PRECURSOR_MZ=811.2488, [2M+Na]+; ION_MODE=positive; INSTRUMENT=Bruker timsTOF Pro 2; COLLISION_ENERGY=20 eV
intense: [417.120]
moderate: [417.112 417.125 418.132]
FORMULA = C17H22N4O5S
